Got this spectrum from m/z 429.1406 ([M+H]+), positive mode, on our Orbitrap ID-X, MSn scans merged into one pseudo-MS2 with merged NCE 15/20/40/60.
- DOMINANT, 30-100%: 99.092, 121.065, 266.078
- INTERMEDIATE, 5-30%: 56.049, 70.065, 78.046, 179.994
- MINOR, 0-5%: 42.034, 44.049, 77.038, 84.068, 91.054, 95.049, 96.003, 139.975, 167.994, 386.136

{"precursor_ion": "C21H25N4O2S2+", "fragments": "266.078 C12H16N3S2+; 179.994 C8H6NS2+; 121.065 C8H9O+; 99.092 C5H11N2+; 78.046 C6H6+; 70.065 C4H8N+; 56.049 C3H6N+; 42.034 C2H4N+", "formula": "C21H24N4O2S2", "smiles": "c1(CN2CCN(C(=O)NCc3ccc(OC)cc3)CC2)nc(-c2cccs2)cs1"}
